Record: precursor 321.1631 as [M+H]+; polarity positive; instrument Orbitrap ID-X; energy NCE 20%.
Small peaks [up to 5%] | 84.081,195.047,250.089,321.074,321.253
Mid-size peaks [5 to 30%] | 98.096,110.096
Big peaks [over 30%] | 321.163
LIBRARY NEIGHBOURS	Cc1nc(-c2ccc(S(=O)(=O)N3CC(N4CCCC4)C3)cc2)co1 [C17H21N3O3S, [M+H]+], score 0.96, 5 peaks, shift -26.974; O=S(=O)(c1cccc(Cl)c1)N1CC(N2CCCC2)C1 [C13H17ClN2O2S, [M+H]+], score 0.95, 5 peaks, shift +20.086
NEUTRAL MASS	320.1558
CANDIDATE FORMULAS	C17H24N2O2S (-0.1 ppm), C16H26ClFO3 (+1.2 ppm), C12H19F3N6O (-4.4 ppm), C10H21FN8OS (+4.7 ppm); 15 CHNOPSFCl formulas within 5 ppm
FORMULA	C17H24N2O2S
RDBE	7
SMILES	O=S(=O)(c1ccc2c(c1)CCCC2)N1CC(N2CCCC2)C1
